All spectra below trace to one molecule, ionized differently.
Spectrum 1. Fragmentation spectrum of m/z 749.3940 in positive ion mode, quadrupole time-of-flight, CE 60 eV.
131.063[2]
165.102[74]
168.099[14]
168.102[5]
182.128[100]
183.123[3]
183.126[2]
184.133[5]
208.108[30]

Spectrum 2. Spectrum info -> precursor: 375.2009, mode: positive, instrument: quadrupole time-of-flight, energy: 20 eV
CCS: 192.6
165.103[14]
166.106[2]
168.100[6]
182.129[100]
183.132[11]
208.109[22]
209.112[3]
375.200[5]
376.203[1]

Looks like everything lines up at 374.1934 from 749.3940 as [2M+H]+; 374.1936 from 375.2009 as [M+H]+ neutral.
Question: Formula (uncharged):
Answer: C17H25F3N4O2
Question: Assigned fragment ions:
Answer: from the [M+H]+ precursor, 208.109 C10H14N3O2+; 168.100 C7H13F3N+
Question: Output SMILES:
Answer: CCc1n[nH]c(=O)c(CNC(=O)NC2CCC(C(F)(F)F)CC2)c1CC
